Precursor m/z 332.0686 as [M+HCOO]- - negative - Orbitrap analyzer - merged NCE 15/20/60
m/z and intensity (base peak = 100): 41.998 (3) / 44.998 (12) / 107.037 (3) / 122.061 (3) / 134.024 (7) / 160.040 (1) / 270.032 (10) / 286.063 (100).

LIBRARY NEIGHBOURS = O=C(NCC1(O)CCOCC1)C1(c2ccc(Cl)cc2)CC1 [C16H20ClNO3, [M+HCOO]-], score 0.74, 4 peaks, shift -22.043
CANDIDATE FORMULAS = C7H18N3O5PS (-0.3 ppm), C9H11ClFN7O (+2.2 ppm), C8H11FN7O2P (+2.8 ppm), C16H14ClNO2 (-3.2 ppm), C11H11F2N3O4 (-4.8 ppm); 21 CHNOPSFCl formulas within 5 ppm
FORMULA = C16H14ClNO2
NEUTRAL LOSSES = CH2O2 (formic acid from the adduct) to 286.063
SMILES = COc1cccc(NC(=O)C=Cc2ccc(Cl)cc2)c1
